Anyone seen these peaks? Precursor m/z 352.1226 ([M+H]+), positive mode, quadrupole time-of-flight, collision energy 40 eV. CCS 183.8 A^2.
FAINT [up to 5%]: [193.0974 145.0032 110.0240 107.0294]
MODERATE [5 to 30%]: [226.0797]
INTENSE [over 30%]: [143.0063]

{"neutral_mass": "351.1150", "candidate_formulas": "C17H19ClFN3O2 (+1.0 ppm), C15H15F6N3 (-4.8 ppm), C18H14FN5O2 (+6.2 ppm), C14H23ClFN3O2S (-8.6 ppm); 76 CHNOPSFCl formulas within 10 ppm", "formula": "C17H19ClFN3O2", "smiles": "Cc1cc(C(=O)NC2CCCN(Cc3ccc(F)cc3Cl)C2)no1", "name": "N-{1-[(2-chloro-4-fluorophenyl)methyl]piperidin-3-yl}-5-methyl-1,2-oxazole-3-carboxamide"}
